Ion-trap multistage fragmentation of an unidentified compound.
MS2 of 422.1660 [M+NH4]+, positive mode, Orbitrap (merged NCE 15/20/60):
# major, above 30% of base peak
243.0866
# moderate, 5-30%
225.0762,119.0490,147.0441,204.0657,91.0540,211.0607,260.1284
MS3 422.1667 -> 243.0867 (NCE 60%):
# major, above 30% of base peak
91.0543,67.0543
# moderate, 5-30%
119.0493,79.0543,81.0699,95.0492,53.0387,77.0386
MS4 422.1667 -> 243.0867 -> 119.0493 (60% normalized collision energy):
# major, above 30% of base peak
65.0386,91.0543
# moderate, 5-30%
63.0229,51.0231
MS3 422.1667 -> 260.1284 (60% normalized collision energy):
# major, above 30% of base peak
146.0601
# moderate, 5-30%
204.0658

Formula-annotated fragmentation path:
C17H28NO11+ -(C6H13NO5)-> C11H15O6+ -(C3H8O5)-> C8H7O+
Q: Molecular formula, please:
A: C17H24O11
Q: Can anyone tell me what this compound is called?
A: 11-Methylforsythide
Q: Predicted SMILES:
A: COC(=O)C1=COC(OC2OC(CO)C(O)C(O)C2O)C2C(C(=O)O)CCC12
